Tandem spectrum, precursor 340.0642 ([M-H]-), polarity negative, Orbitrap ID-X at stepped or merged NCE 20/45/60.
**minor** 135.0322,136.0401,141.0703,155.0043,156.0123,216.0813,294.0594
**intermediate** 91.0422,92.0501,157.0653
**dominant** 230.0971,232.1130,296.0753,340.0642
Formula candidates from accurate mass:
C18H15NO4S (-2.1 ppm), C11H12FN7O3S (+2.5 ppm), C10H17ClFN5O3S (-2.9 ppm), C11H15N7O2S2 (-4.1 ppm), C18H13ClFN3O (-4.8 ppm); 51 CHNOPSFCl formulas within 5 ppm
Which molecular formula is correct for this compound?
C18H15NO4S
Assigned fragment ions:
296.0753 C17H14NO2S-; 92.0501 C6H6N-; 91.0422 C6H5N-
Resolved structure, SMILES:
Cc1ccc(S(=O)(=O)Nc2ccccc2C(=O)O)c2ccccc12
